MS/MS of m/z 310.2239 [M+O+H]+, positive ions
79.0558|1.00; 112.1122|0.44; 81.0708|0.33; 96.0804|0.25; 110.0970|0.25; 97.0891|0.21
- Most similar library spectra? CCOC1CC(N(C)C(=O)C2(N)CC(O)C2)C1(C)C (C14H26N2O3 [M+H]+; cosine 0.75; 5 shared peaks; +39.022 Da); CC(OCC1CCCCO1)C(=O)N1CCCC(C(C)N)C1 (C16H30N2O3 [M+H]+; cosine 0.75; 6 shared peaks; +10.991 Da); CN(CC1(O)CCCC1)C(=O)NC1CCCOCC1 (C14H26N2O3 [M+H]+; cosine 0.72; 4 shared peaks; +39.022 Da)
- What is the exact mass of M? 293.2216
- Formula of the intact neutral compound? C15H27N5O
- Assigned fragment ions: 112.1122 C7H14N+; 81.0708 C6H9+; 79.0558 C6H7+
- Detected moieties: alcohol, tertiary amine, piperidine, pyrrolidine
- What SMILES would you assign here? CN1CCCC1CCN1CCCC(n2cc(CO)nn2)C1
- Instrument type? Bruker timsTOF Pro 2
- CE: 60 eV
- CCS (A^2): 179.2
